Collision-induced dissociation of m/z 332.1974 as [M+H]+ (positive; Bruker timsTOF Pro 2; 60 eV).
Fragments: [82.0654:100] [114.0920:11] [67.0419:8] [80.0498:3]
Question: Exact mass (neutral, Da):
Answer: 331.1896
Question: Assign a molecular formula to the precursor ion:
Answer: C18H26N3O3+
Question: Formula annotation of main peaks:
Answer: 114.0920 C6H12NO+; 82.0654 C5H8N+; 67.0419 C4H5N+
Question: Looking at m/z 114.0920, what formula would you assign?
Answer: C6H12NO+
Question: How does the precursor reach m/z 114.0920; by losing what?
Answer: C12H14N2O2
Question: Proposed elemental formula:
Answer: C18H25N3O3
Question: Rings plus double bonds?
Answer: 8
Question: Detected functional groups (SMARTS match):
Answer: amide; methoxy; tertiary amine; nitrile; benzene ring; pyrrolidine
Question: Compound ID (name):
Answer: (2S,4S)-N-[(4-cyanophenyl)methyl]-4-methoxy-N-(2-methoxyethyl)-1-methylpyrrolidine-2-carboxamide
Question: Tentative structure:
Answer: COCCN(Cc1ccc(C#N)cc1)C(=O)C1CC(OC)CN1C
